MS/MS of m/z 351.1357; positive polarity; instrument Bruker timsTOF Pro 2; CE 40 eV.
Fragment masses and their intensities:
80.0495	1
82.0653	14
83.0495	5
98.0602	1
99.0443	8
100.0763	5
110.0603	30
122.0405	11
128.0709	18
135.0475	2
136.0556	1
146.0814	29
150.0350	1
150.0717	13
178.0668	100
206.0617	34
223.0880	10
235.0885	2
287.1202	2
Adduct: [M+H]+
Formula: C17H19FN2O5
Smiles: O=C(C1CCN(c2ccc(F)cc2)C1=O)N1CCC(O)(C(=O)O)CC1
